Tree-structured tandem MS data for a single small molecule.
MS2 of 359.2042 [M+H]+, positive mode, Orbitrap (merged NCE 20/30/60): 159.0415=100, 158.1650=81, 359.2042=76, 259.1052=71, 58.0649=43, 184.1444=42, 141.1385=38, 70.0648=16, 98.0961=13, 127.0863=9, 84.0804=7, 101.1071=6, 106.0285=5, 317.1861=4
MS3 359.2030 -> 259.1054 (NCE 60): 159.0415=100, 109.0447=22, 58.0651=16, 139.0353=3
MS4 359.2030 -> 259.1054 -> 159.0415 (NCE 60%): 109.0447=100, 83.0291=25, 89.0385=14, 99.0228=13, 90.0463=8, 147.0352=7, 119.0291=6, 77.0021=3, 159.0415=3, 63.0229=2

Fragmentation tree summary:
C17H26F3N4O+ -(C5H12N2)-> C12H14F3N2O+ -(C4H8N2O)-> C8H6F3+
Formula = C17H25F3N4O
Smiles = CC(CN1CCN(C)CC1)NC(=O)NCc1cccc(C(F)(F)F)c1
